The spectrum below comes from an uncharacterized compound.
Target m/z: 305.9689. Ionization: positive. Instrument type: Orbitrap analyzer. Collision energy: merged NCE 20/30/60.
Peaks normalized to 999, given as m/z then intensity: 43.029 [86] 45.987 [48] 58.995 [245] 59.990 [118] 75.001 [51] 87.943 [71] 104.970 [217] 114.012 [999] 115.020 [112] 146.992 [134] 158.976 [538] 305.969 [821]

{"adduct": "[M+H]+", "neutral_mass": "304.9615", "formula": "C10H9Cl2N3S2", "smiles": "n1nc(CSCc2ccc(Cl)cc2Cl)sc1N"}
